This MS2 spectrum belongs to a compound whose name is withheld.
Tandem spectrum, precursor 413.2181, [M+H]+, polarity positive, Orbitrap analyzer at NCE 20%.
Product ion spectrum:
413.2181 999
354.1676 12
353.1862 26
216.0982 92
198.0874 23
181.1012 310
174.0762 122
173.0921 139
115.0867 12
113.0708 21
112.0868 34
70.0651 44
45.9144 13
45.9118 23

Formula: C22H28N4O4
Class: Diphenylmethanes
Groups: carboxylic acid, amide, guanidine, benzene ring
Smiles: NC(N)=NCCCC(NC(=O)COCC(c1ccccc1)c1ccccc1)C(=O)O
